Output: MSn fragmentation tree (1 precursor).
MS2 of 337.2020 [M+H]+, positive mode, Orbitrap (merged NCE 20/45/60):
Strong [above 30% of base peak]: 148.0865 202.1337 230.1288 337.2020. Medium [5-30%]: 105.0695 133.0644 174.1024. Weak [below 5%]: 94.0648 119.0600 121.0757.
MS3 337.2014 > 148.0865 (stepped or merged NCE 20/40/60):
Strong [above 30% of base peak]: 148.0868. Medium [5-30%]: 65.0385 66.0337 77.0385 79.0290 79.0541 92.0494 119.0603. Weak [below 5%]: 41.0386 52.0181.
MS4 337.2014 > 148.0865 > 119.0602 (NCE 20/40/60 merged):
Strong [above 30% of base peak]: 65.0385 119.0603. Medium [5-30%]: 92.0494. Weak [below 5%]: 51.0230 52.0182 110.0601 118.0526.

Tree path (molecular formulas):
C20H25N4O+ -(C12H15NO)-> C8H10N3+ -(CH3N)-> C7H7N2+
{"formula": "C20H24N4O", "smiles": "Cc1cccc(NC(=O)C2CCN(c3ccc(C4CC4)nn3)CC2)c1"}
